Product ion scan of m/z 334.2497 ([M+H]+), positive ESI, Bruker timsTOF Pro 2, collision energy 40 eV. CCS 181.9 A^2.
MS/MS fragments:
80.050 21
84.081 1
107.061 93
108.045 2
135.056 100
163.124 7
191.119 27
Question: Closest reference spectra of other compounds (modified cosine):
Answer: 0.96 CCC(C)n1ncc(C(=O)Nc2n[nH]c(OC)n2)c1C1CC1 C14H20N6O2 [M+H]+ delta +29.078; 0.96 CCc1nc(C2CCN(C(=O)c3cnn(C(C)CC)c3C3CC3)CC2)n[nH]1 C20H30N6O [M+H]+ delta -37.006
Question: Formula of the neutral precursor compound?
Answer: C19H31N3O2
Question: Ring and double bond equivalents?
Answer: 6
Question: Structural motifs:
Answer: amide; piperidine; pyrazole
Question: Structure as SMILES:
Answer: CCCOC1CCCN(C(=O)c2cnn(C(C)CC)c2C2CC2)C1
